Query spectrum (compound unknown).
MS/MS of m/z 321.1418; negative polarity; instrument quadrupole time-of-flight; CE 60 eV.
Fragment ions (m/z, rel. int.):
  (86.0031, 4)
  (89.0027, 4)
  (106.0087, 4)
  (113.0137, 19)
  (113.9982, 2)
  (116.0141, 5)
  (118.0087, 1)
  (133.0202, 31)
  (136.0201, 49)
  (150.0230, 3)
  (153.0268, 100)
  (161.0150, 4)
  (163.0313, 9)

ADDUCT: [M-H]-
NEUTRAL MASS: 322.1493
FORMULA: C17H20F2N2O2
GROUPS: alcohol, aniline nitrogen, nitrile, benzene ring, aryl fluoride
SMILES: N#Cc1cc(F)c(NCC2CCC3(CCOCC3)C2O)c(F)c1
